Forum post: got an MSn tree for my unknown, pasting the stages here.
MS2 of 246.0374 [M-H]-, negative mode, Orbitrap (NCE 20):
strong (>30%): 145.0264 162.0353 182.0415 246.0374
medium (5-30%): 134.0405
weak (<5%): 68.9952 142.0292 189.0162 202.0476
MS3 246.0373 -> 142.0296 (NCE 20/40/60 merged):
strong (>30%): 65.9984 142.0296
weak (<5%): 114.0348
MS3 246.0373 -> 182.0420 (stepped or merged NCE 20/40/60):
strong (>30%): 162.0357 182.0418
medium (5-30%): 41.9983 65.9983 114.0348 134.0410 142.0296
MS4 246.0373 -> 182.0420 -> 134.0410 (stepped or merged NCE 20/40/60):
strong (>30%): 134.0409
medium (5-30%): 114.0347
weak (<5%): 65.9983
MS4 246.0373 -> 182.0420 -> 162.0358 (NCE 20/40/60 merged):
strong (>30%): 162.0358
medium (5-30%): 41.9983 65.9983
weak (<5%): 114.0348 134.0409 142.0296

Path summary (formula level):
C10H7F3NO3- -(CH3F3O2)-> C9H4NO-
C10H7F3NO3- -(CHFO2)-> C9H6F2NO- -(CHFO)-> C8H5FN-
C10H7F3NO3- -(CHFO2)-> C9H6F2NO- -(FH)-> C9H5FNO-
Which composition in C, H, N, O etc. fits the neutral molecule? C10H8F3NO3. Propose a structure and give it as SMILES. O=C(O)CNC(=O)c1ccccc1C(F)(F)F.
